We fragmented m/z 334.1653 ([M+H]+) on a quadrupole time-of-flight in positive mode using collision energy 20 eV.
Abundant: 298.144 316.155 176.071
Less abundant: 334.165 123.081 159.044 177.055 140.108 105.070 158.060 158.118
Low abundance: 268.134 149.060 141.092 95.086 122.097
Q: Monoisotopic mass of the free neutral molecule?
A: 333.1576
Q: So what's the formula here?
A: C18H23NO5
Q: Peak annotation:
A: 316.155 C18H22NO4+, 298.144 C18H20NO3+, 176.071 C10H10NO2+
Q: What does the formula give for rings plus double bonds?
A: 8
Q: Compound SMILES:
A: C1(NC(=O)CCc2ccccc2C(=O)O)CC(O)C12CCOCC2
